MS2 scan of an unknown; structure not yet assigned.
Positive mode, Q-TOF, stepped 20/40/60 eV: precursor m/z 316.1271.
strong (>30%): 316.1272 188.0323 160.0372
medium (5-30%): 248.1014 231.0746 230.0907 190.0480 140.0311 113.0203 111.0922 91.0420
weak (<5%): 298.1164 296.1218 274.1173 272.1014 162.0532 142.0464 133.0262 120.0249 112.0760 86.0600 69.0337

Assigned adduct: [M+H]+. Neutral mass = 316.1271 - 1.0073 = 315.1198 Da.
Mass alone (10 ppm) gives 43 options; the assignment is C14H16F3N3O2, error +1.1 ppm, RDBE 7.
Going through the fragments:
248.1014 C10H13F3N3O+, loss of C4H4O
231.0746 C10H10F3N2O+, loss of C4H7NO
230.0907 C10H11F3N3+, loss of C4H6O2
190.0480 C8H7F3NO+, loss of C6H10N2O
188.0323 C8H5F3NO+, loss of C6H12N2O
160.0372 C7H5F3N+, loss of C7H12N2O2
140.0311 C7H4F2N+, loss of C7H13FN2O2
111.0922 C6H11N2+, loss of C8H6F3NO2
91.0420 C6H5N+, loss of C8H12F3N2O2
The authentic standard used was 7-methyl-1-[2-methyl-5-(trifluoromethyl)pyridine-3-carbonyl]-1,4-diazepan-5-one, C14H16F3N3O2, SMILES Cc1ncc(C(F)(F)F)cc1C(=O)N1CCNC(=O)CC1C.
